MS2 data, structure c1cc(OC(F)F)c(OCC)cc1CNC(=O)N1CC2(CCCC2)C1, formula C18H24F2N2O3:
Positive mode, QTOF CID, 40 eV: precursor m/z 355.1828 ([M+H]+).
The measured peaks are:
93.070 | 27 = C7H9+ / 95.086 | 209 = C7H11+ / 112.113 | 34 = C7H14N+ / 123.045 | 337 / 138.092 | 45 / 151.076 | 1000 / 153.035 | 53 / 201.073 | 543 = C10H11F2O2+
CCS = 190.5
